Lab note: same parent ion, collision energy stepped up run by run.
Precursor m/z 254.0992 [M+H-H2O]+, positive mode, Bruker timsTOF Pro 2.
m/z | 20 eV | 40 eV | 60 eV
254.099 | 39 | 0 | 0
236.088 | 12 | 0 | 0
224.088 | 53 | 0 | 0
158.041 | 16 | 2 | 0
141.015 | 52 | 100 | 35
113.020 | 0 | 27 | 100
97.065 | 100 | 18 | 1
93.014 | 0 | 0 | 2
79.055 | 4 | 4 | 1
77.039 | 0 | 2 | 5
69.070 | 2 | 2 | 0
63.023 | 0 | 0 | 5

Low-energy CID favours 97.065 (C6H9O+), whereas high-energy CID favours 113.020 (C6H3F2+).
Empirical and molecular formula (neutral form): C13H15F2NO3. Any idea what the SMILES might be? O=C(NCC1(O)CCOCC1)c1cc(F)ccc1F.
